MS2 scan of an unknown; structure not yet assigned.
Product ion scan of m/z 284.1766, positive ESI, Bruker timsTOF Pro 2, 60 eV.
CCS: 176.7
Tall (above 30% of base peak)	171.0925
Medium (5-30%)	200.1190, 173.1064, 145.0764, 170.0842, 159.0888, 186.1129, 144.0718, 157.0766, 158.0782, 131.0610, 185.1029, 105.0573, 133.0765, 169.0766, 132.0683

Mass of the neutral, [M+H]+ basis: 284.1766 - 1.0073 = 283.1693 Da
Exam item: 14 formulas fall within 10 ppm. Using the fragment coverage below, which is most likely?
C17H21N3O +3.0 ppm, 76%
C7H22FN9S -3.4 ppm, 19%
C7H19F2N9O +4.5 ppm, 71%
C9H25N5O3S +5.3 ppm, 23%
C10H18FN9 +8.5 ppm, 73%
Most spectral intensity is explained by C17H21N3O; it sits at +3.0 ppm with RDBE 9.
How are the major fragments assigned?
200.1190 C12H14N3+, loss of C5H8O
173.1064 C11H13N2+, loss of C6H9NO
171.0925 C11H11N2+, loss of C6H11NO
170.0842 C11H10N2+, loss of C6H12NO
157.0766 C10H9N2+, loss of C7H13NO
145.0764 C9H9N2+, loss of C8H13NO
131.0610 C8H7N2+, loss of C9H15NO
This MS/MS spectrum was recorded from Cn1c(C2CC2)nc2cc(CNC(=O)CC3CC3)ccc21, which has the formula C17H21N3O.
